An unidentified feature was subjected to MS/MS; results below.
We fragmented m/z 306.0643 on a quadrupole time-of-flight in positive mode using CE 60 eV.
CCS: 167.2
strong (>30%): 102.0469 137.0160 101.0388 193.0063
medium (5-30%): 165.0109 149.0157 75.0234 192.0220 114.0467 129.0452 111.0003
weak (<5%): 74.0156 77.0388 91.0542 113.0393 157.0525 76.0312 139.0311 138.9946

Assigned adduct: [M+H]+. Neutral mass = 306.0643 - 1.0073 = 305.0570 Da.
Formula: C14H12ClN3O3, +1.0 ppm, RDBE 10 (one of 61 candidates at 10 ppm).
Observed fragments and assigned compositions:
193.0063 C10H6ClO2+, loss of C4H7N3O
192.0220 C10H7ClNO+, loss of C4H6N2O2
165.0109 C9H6ClO+, loss of C5H7N3O2
149.0157 C9H6Cl+, loss of C5H7N3O3
137.0160 C8H6Cl+, loss of C6H7N3O3
102.0469 C8H6+, loss of C6H7ClN3O3
101.0388 C8H5+, loss of C6H8ClN3O3
Product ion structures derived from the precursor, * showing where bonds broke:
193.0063 *C(=O)c1oc2ccc(Cl)cc2c1C
165.0109 *c1oc2ccc(Cl)cc2c1C
Identity: 5-chloro-N-(4-ethyl-1,2,5-oxadiazol-3-yl)-3-methyl-1-benzofuran-2-carboxamide, C14H12ClN3O3, structure CCc1nonc1NC(=O)c1oc2ccc(Cl)cc2c1C.
